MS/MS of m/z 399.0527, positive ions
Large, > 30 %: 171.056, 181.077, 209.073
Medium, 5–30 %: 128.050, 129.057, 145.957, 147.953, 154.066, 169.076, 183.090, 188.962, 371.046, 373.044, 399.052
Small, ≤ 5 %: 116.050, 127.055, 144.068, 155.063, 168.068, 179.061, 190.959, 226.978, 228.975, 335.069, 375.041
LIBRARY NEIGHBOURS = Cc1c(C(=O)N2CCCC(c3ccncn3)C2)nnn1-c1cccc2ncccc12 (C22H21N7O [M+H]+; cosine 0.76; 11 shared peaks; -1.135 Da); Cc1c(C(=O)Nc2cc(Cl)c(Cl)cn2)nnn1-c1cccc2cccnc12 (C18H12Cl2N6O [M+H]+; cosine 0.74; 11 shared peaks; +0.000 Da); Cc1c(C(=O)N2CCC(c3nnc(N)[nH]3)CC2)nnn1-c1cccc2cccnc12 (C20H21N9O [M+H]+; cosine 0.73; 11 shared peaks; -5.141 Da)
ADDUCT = [M+H]+
NEUTRAL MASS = 398.0450
FORMULA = C18H12Cl2N6O
SMILES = Cc1c(C(=O)Nc2cc(Cl)c(Cl)cn2)nnn1-c1cccc2cnccc12
NAME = N-(4,5-dichloropyridin-2-yl)-1-(isoquinolin-5-yl)-5-methyl-1H-1,2,3-triazole-4-carboxamide
INSTRUMENT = Bruker timsTOF Pro 2
COLLISION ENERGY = 20/40/60 eV combined
CCS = 206.8
